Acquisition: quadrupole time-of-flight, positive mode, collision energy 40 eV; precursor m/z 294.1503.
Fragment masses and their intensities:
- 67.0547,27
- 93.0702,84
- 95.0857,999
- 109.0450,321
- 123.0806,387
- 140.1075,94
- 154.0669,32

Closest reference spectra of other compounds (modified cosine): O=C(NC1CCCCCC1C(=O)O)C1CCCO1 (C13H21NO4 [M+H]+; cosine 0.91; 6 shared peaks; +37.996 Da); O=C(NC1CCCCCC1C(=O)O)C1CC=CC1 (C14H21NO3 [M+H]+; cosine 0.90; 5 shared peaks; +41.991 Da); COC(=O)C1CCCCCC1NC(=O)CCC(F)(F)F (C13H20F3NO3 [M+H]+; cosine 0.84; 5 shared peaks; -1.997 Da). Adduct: [M+H]+. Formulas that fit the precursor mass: C16H20FNO3 (+1.0 ppm), C11H21ClFN5O (+3.9 ppm), C9H17F2N7O2 (+6.3 ppm), C11H23N3O4S (+7.2 ppm); 18 CHNOPSFCl formulas within 10 ppm. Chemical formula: C16H20FNO3. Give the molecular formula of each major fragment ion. 140.1075 C8H14NO+; 123.0806 C8H11O+; 109.0450 C7H6F+; 95.0857 C7H11+; 93.0702 C7H9+. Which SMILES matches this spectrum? O=C(Cc1ccc(F)cc1)NC1CCCCCC1C(=O)O.
